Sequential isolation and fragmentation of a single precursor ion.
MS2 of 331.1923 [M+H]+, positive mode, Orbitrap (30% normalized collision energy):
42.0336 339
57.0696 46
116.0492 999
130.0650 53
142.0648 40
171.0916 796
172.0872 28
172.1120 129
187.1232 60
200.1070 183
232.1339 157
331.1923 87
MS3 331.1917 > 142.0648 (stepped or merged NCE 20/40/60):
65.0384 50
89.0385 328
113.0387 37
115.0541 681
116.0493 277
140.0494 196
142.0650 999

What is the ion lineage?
C21H23N4+ -(C11H15N3)-> C10H8N+
1. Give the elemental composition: C21H22N4
2. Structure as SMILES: CC(C)c1nc2ccccc2n1C1CN(Cc2cccc(C#N)c2)C1
